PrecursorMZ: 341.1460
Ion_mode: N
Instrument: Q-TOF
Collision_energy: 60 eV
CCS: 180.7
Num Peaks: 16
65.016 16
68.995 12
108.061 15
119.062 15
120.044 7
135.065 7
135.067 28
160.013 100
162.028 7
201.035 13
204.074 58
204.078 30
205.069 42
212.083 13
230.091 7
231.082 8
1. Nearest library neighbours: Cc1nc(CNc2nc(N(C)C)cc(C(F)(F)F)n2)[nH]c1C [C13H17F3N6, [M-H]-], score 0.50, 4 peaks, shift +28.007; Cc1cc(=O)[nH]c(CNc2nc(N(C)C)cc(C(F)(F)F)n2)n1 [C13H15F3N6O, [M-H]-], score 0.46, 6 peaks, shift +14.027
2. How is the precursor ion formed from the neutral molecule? [M-H]-
3. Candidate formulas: C13H17F3N8 (+1.3 ppm), C14H28ClFN2O2S (-3.3 ppm), C15H32ClO2PS (-4.8 ppm), C17H21F3N2O2 (-6.5 ppm); 57 CHNOPSFCl formulas within 10 ppm
4. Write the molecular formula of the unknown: C13H17F3N8
5. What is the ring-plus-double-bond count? 8
6. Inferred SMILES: CN(C)c1cc(C(F)(F)F)nc(N2CCCC(c3nnn[nH]3)C2)n1
